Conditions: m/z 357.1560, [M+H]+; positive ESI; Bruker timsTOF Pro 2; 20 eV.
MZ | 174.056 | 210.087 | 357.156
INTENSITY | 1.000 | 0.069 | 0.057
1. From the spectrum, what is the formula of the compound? C18H20N4O4
2. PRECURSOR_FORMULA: C18H21N4O4+
3. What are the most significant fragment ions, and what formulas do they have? 210.087 C9H12N3O3+; 174.056 C10H8NO2+
4. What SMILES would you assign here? COc1ccc2[nH]c(C(=O)N3CC(C)OC(c4nc(C)no4)C3)cc2c1
